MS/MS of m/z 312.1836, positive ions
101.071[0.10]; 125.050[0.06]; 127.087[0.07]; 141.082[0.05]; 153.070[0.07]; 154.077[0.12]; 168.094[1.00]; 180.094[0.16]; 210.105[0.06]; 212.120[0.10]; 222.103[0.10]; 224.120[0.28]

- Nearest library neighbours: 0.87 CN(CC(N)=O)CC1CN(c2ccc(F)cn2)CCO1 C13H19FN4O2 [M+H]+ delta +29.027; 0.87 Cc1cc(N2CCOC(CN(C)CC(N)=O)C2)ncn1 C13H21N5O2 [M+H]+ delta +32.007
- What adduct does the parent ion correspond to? [M+H]+
- Monoisotopic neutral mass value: 311.1758
- Elemental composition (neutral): C14H22FN5O2
- Fragment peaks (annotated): 224.120 C11H15FN3O+, 222.103 C11H13FN3O+, 212.120 C10H15FN3O+, 180.094 C9H11FN3+, 168.094 C8H11FN3+, 154.077 C7H9FN3+, 127.087 C6H11N2O+, 101.071 C4H9N2O+
- Give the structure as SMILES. CCc1ncnc(N2CCOC(CN(C)CC(N)=O)C2)c1F
- Instrument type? Bruker timsTOF Pro 2
- CE: 40 eV
- Collision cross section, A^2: 166.7
